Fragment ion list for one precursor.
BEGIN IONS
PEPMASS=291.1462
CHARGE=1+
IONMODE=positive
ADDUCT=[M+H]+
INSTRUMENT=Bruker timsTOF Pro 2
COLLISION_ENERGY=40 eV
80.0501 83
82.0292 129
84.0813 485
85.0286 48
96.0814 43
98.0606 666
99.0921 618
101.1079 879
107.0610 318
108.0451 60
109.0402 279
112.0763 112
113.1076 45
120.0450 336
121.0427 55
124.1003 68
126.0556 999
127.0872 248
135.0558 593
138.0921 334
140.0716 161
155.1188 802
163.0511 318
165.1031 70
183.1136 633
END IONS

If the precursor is [M+H]+, then M = 291.1462 - 1.0073 = 290.1389 Da.
Of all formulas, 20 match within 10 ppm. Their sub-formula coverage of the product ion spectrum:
C11H19FN4O4 -0.4 ppm, 84%
C14H18N4O3 +3.6 ppm, 99%
C8H19N8O2P +7.1 ppm, 96%
Final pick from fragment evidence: C14H18N4O3, at +3.6 ppm, RDBE 8.
Annotated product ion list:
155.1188 C8H15N2O+, loss of C6H4N2O2
138.0921 C8H12NO+, loss of C6H7N3O2
135.0558 C7H7N2O+, loss of C7H12N2O2
120.0450 C7H6NO+, loss of C7H13N3O2
107.0610 C6H7N2+, loss of C8H12N2O3
101.1079 C5H13N2+, loss of C9H6N2O3
99.0921 C5H11N2+, loss of C9H8N2O3
98.0606 C5H8NO+, loss of C9H11N3O2
84.0813 C5H10N+, loss of C9H9N3O3
Structural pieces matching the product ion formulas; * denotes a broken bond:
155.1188 *CCC(=O)N1CCNCC1C
101.1079 *N1CCNCC1C
99.0921 *N1CCNCC1C
84.0813 *CCNCC(*)C
Identity: 3-[3-(furan-3-yl)-1,2,4-oxadiazol-5-yl]-1-(2-methylpiperazin-1-yl)propan-1-one, C14H18N4O3, structure CC1CNCCN1C(=O)CCc1nc(-c2ccoc2)no1.
